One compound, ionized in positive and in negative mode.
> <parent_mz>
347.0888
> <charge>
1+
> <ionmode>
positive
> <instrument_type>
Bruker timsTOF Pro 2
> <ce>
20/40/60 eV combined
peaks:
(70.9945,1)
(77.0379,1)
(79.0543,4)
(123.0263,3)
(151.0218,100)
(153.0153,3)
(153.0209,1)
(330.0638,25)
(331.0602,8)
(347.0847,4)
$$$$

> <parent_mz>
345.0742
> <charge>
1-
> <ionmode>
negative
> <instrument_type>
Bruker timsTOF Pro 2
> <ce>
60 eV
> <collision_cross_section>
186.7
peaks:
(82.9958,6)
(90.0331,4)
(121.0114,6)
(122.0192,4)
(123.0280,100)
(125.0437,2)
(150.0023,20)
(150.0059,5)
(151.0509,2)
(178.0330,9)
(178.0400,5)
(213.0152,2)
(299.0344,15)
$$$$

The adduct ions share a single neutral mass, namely 346.0815 from 347.0888 as [M+H]+, 346.0815 from 345.0742 as [M-H]-.
Elemental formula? C17H18N2O2S2
Can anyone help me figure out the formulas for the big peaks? from the [M-H]- precursor, 299.0344 C15H11N2OS2-; 178.0330 C9H8NOS-; 150.0023 C7H4NOS-; 123.0280 C7H7S-; 121.0114 C7H5S-
Annotation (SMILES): NC(=O)c1c(NC(=O)c2cc3c(s2)CCC3)sc2c1CCCC2
